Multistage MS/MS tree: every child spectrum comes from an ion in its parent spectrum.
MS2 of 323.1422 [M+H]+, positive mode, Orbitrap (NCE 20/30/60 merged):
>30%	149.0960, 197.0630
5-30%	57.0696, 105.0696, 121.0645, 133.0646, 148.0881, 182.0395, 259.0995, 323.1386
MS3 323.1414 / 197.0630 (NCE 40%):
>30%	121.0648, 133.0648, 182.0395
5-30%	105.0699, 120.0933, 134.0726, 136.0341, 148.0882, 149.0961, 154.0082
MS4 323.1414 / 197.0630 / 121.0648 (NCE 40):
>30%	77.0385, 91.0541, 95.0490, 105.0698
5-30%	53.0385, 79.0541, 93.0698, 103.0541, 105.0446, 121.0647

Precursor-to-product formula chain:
C16H23N2O3S+, minus C6H10N2O gives C10H13O2S+, minus C2H4OS gives C8H9O+
{"formula": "C16H22N2O3S", "smiles": "CCOc1ccc(C(C)(C)C)cc1S(=O)(=O)n1ccc(C)n1"}
